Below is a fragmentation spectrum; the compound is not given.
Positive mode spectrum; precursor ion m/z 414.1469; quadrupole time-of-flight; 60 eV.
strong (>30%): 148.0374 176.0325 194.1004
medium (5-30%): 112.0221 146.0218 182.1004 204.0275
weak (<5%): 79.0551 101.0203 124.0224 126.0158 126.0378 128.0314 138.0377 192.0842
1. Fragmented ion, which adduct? [M+H]+
2. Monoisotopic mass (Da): 413.1385
3. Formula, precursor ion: C19H23F3N3O2S+
4. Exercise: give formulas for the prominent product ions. 182.1004 C10H16NS+, 176.0325 C7H5F3NO+, 148.0374 C6H5F3N+, 146.0218 C6H3F3N+, 112.0221 C5H6NS+
5. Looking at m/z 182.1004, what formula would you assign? C10H16NS+
6. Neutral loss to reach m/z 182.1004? C9H7F3N2O2
7. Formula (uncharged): C19H22F3N3O2S
8. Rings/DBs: 9
9. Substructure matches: amide; pyridine; thiazole; trifluoromethyl
10. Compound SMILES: O=C(Cn1cccc(C(F)(F)F)c1=O)NCCc1nc(C2CCCCC2)cs1
